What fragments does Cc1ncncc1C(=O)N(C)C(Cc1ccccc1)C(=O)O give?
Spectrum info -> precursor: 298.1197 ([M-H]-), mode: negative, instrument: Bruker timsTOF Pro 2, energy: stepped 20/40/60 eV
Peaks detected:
mz,intensity
93.046,56
103.055,3
119.062,9
147.045,11
150.067,52
160.078,2
162.068,11
195.093,6
197.109,72
223.080,3
238.099,2
252.114,2
254.130,100
298.120,21
CCS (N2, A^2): 167.4
